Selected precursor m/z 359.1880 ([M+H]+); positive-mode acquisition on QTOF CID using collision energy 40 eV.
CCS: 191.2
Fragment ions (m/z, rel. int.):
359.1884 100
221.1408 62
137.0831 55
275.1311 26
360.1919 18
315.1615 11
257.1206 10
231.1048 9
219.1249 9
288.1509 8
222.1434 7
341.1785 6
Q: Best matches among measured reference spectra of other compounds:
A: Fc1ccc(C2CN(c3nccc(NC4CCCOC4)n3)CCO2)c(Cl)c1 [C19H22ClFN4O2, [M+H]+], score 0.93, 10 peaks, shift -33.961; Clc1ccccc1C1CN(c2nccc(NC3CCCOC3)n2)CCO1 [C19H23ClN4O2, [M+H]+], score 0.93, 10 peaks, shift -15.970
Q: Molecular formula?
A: C19H23FN4O2
Q: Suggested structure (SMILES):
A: Fc1cccc(C2CN(c3nccc(NC4CCCOC4)n3)CCO2)c1
Q: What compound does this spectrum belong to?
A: 2-[2-(3-fluorophenyl)morpholin-4-yl]-N-(oxan-3-yl)pyrimidin-4-amine
